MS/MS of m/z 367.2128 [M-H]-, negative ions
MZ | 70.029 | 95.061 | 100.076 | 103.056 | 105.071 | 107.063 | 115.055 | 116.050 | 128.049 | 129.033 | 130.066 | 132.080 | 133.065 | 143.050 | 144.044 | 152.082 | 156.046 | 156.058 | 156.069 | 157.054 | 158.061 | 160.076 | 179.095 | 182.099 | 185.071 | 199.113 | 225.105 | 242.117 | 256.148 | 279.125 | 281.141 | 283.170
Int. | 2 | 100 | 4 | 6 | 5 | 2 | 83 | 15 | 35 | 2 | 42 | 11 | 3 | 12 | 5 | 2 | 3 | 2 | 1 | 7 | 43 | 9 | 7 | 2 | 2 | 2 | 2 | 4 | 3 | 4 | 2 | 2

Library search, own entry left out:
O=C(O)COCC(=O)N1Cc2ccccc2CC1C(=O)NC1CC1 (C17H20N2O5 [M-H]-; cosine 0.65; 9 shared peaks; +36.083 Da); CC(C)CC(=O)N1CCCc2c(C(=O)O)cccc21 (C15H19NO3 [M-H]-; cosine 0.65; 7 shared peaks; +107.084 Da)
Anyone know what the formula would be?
C21H28N4O2
What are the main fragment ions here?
158.061 C10H8NO-, 115.055 C9H7-, 95.061 C5H7N2-
The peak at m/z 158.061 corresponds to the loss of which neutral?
C11H19N3O
Candidate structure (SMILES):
c1ccc2c(c1)CC(C(=O)NCc1cc(C)nn1C)N(C(=O)CC(C)C)C2
So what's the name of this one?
N-[(1,3-dimethyl-1H-pyrazol-5-yl)methyl]-2-(3-methylbutanoyl)-1,2,3,4-tetrahydroisoquinoline-3-carboxamide
Instrument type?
Bruker timsTOF Pro 2
CE:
60 eV
CCS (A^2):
193.8
